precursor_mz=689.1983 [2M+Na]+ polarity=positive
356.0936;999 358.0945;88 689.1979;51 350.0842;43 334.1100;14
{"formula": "C17H19NO4S", "instrument": "Bruker timsTOF Pro 2", "collision_energy": "20 eV", "ccs": "262.7"}
